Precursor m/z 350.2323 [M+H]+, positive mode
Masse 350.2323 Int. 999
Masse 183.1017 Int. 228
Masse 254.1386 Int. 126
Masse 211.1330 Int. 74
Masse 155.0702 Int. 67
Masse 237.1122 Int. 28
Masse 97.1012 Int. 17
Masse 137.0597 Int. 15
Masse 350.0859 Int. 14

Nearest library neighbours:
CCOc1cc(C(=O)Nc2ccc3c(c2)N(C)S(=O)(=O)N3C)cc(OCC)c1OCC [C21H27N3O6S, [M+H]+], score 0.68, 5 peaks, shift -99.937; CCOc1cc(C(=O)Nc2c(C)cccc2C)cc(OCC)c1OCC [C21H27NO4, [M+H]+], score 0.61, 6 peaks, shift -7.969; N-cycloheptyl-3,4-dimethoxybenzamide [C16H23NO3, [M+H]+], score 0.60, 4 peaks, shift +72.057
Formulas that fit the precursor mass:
C18H33F2NOS (-0.2 ppm), C20H31NO4 (-0.8 ppm), C15H32ClN5O2 (+1.6 ppm), C17H32FNO5 (-4.1 ppm), C21H27N5 (-4.6 ppm); 10 CHNOPSFCl formulas within 5 ppm
Q: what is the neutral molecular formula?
C20H31NO4
Propose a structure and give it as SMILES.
CCOc1cc(C(=O)NC2CCCCC2C)cc(OCC)c1OCC
Instrument:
Orbitrap ID-X
Collision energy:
20% (normalized)
